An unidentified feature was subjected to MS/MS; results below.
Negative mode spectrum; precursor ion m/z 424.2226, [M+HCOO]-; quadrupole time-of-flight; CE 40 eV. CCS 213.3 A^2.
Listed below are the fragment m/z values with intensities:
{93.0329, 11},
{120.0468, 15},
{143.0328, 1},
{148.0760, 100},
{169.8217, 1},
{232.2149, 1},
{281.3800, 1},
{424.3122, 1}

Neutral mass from [M+HCOO]-: 424.2226 - 44.9982 = 379.2244 Da.
34 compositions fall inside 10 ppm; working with C23H29N3O2 (-4.2 ppm; RDBE 11).
Fragment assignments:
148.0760 C9H10NO-, loss of C15H20N2O3
120.0468 C7H6NO-, loss of C17H24N2O3
93.0329 C6H5O-, loss of C18H25N3O3
All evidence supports C23H29N3O2 with the connectivity C(c1ccccc1C)N1CCC(NC(=O)NC2CCOc3ccccc32)CC1.
